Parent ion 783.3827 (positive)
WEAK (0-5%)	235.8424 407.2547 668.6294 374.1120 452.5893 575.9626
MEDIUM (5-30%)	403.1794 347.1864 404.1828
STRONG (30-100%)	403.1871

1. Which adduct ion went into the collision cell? [2M+Na]+
2. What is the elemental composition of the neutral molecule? C20H24N6O2
3. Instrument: Bruker timsTOF Pro 2
4. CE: stepped 20/40/60 eV
5. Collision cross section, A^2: 281.9
